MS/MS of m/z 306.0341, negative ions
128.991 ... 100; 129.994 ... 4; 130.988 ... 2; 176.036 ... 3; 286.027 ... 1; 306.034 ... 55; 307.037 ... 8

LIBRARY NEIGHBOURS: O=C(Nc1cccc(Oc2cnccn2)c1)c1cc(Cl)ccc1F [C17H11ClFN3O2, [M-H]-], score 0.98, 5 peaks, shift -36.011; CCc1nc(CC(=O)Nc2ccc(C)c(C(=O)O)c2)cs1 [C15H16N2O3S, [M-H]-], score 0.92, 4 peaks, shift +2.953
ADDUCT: [M-H]-
NEUTRAL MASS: 307.0411
FORMULA: C15H11ClFNO3
SMILES: COC(=O)c1ccc(NC(=O)c2cc(Cl)ccc2F)cc1
INSTRUMENT: Bruker timsTOF Pro 2
COLLISION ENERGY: stepped 20/40/60 eV
CCS: 170.6
